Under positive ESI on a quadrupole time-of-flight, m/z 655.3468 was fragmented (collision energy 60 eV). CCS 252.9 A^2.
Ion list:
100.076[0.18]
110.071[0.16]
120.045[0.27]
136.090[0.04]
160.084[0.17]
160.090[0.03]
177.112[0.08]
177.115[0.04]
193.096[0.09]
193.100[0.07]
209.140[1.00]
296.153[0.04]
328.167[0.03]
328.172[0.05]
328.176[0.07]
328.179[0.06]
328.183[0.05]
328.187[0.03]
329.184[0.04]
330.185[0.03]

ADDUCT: [2M+H]+
FORMULA: C17H21N5O2
FRAGMENTS: 209.140 C10H17N4O+; 193.096 C10H13N2O2+; 120.045 C7H6NO+; 110.071 C5H8N3+; 100.076 C5H10NO+
SMILES: COC1CC(c2nc(C3CC3)n[nH]2)N(C(=O)Cc2cccnc2)C1
